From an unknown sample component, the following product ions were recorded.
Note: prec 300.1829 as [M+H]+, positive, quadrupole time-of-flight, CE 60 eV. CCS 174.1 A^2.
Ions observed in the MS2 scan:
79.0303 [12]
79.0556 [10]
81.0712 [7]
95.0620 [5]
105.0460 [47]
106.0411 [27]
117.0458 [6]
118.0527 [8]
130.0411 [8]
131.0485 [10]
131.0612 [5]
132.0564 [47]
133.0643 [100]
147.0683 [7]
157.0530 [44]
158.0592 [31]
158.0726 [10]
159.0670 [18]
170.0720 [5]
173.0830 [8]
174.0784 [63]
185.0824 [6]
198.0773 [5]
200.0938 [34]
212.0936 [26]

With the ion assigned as [M+H]+, the free molecule has mass 300.1829 - 1.0073 = 299.1756.
Only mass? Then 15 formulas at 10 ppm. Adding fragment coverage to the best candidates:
C13H22FN5O2 -0.4 ppm, 47%
C14H26N3O2P -2.1 ppm, 48%
C16H21N5O +3.4 ppm, 100%
With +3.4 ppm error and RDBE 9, C16H21N5O fits the fragments better than the alternatives.
Which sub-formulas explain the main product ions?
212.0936 C11H10N5+, loss of C5H12O
200.0938 C10H10N5+, loss of C6H12O
174.0784 C8H8N5+, loss of C8H14O
159.0670 C8H7N4+, loss of C8H15NO
157.0530 C8H5N4+, loss of C8H17NO
132.0564 C7H6N3+, loss of C9H16N2O
106.0411 C5H4N3+, loss of C11H18N2O
105.0460 C6H5N2+, loss of C10H17N3O
79.0303 C4H3N2+, loss of C12H19N3O
Substructures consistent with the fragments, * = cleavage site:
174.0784 *Nc1nccc(-c2cnccn2)n1
159.0670 *c1nccc(-c2cnccn2)n1
157.0530 *c1nccc(-c2cnccn2)n1
79.0303 *c1cnccn1
We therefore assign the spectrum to CC(C)C1CC(Nc2nccc(-c3cnccn3)n2)CCO1, a compound of formula C16H21N5O.
